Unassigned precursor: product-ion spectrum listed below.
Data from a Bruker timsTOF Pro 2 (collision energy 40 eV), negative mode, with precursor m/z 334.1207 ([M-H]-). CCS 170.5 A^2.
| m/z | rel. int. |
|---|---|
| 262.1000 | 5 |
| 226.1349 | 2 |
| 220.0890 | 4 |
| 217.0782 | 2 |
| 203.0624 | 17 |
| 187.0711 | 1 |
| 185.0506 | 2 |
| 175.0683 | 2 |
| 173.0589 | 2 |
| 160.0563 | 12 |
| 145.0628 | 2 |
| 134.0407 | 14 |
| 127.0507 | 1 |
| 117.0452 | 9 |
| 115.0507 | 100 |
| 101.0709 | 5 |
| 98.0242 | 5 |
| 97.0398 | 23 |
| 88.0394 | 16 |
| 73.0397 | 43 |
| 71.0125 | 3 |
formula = C16H18FN3O4
smiles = CC(=O)NC(Cc1c[nH]c2cc(F)ccc12)C(=O)NCCC(=O)O
